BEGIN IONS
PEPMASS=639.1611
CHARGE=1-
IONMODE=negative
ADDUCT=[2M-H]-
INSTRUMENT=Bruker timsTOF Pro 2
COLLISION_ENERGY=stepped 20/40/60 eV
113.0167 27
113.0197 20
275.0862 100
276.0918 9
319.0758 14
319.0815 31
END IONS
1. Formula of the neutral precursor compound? C15H16N2O4S
2. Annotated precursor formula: C30H31N4O8S2-
3. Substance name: 2-{[2-(2-methoxy-5-methylphenyl)acetamido]methyl}-1,3-thiazole-4-carboxylic acid
4. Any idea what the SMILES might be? O=C(O)c1csc(CNC(=O)Cc2cc(C)ccc2OC)n1
